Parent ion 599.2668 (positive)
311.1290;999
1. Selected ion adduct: [2M+Na]+
2. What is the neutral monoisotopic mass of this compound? 288.1386
3. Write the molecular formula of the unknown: C15H17FN4O
4. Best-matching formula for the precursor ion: C30H34F2N8NaO2+
5. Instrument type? Bruker timsTOF Pro 2
6. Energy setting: 60 eV
7. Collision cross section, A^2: 260.3
